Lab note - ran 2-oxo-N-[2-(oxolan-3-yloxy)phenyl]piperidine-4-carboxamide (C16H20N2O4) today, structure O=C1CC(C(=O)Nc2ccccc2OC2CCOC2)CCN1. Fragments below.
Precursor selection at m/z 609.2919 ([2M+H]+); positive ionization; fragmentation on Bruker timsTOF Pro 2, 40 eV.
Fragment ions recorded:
305.1497/999 = C16H21N2O4+
126.0552/690 = C6H8NO2+
235.1086/168 = C12H15N2O3+
180.1016/111 = C10H14NO2+
217.0967/44 = C12H13N2O2+
288.1240/42 = C16H18NO4+
CCS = 233.6
